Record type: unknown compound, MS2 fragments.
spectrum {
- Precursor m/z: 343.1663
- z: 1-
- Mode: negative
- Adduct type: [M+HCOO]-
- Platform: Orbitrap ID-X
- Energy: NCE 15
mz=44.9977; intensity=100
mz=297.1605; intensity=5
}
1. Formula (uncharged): C18H22N2O2
2. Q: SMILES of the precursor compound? Cc1noc(C)c1CNC(=O)CC1CCCc2ccccc21
